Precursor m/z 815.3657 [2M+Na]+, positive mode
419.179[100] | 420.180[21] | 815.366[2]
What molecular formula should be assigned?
C18H23F3N6O
State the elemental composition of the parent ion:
C36H46F6N12NaO2+
MS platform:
Bruker timsTOF Pro 2
Collision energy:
20 eV
Collision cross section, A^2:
271.4
